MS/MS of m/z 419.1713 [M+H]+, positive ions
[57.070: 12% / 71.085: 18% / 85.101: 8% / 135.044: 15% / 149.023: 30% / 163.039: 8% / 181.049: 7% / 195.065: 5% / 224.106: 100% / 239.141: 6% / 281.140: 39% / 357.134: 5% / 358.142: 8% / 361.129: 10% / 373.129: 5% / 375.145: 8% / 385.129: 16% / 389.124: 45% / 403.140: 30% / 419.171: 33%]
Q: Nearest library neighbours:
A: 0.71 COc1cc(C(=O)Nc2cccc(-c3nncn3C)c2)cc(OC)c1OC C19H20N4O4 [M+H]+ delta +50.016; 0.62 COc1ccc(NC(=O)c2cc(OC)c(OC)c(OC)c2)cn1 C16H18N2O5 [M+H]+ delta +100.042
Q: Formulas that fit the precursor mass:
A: C23H22N4O4 (-0.2 ppm), C15H26N6O6S (+1.4 ppm), C19H29F2N2O2PS (-3.6 ppm), C18H30F4O2S2 (+4.0 ppm); 79 CHNOPSFCl formulas within 5 ppm
Q: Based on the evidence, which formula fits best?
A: C23H22N4O4
Q: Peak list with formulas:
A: 403.140 C22H19N4O4+, 389.124 C21H17N4O4+, 385.129 C22H17N4O3+, 149.023 C8H5O3+, 135.044 C8H7O2+
Q: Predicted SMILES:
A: COc1cc(C(=O)Nc2ccc(-c3cn4ccc(C)nc4n3)cc2)cc(OC)c1OC
Q: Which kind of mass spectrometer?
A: Orbitrap ID-X
Q: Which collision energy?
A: NCE 45%
